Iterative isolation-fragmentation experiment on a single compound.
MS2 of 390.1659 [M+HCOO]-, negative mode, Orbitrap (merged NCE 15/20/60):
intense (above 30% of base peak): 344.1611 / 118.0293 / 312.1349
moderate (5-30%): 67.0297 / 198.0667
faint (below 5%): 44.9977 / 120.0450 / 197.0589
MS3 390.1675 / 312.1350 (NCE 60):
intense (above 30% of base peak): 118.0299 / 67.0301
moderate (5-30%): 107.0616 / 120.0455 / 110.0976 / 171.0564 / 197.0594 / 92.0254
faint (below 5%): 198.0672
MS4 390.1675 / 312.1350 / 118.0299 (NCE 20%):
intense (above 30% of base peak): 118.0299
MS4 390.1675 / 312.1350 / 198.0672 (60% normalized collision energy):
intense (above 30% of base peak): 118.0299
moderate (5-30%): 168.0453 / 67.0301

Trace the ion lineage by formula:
C19H24N3O6-, minus C2H6O3 gives C17H18N3O3-, minus C10H14N2O2 gives C7H4NO-
C19H24N3O6-, minus C2H6O3 gives C17H18N3O3-, minus C6H10O2 gives C11H8N3O-
Q: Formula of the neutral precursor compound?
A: C18H23N3O4
Q: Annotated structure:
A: CCC(CC)n1nccc1C(=O)NC(C(=O)OC)c1cccc(O)c1
